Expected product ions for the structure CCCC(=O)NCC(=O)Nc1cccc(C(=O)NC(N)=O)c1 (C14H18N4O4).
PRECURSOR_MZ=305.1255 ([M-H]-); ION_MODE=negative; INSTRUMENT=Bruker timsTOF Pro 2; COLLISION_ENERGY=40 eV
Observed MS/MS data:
[92.0497, 2] "C6H6N-";[126.0565, 9] "C6H8NO2-";[135.0567, 78] "C7H7N2O-";[149.0717, 7] "C8H9N2O-";[161.0355, 4] "C8H5N2O2-";[192.0789, 100] "C9H10N3O2-"
